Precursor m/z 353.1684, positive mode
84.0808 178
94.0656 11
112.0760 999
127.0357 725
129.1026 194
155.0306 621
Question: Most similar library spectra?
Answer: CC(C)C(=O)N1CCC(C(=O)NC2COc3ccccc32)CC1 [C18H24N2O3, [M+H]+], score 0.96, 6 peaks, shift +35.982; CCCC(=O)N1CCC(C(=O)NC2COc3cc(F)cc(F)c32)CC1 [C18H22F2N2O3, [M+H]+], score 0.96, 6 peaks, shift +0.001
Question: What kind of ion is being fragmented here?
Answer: [M+NH4]+
Question: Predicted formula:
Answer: C16H16F3N5
Question: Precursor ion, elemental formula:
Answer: C16H20F3N6+
Question: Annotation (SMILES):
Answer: N#Cc1cc(C(F)(F)F)ccc1NCc1nnc2n1CCCCC2
Question: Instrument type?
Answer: Bruker timsTOF Pro 2
Question: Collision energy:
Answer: 40 eV
Question: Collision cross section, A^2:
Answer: 182.6
